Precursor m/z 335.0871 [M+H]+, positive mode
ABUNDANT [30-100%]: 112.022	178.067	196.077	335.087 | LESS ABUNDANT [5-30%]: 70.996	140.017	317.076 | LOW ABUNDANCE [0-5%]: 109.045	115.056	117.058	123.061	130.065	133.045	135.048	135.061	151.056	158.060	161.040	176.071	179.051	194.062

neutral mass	334.0787
candidate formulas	C16H15FN2O3S (+3.2 ppm), C12H15FN2O8 (-4.3 ppm), C9H12F2N8O2S (+7.9 ppm), C11H24ClO5PS (+8.3 ppm); 99 CHNOPSFCl formulas within 10 ppm
formula	C16H15FN2O3S
fragments	317.076 C16H14FN2O2S+, 196.077 C10H11FNO2+, 178.067 C10H9FNO+, 140.017 C6H6NOS+, 135.061 C9H8F+, 112.022 C5H6NS+
neutral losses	H2O (water) to 317.076
smiles	Cc1nc(CC(=O)N2CCc3c(F)ccc(C(=O)O)c3C2)cs1
instrument	Bruker timsTOF Pro 2
collision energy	20/40/60 eV combined
ccs	176.5
